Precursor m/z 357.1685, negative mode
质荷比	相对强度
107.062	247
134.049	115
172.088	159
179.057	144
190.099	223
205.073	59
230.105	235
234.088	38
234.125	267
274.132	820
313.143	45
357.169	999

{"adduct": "[M-H]-", "formula": "C17H22N6O3", "smiles": "CC1Cc2c(C(=O)N3CCN(c4cnn(C)c4)C(=O)C3)n[nH]c2C(C)O1", "instrument": "Bruker timsTOF Pro 2", "collision_energy": "stepped 20/40/60 eV", "ccs": "195.6"}
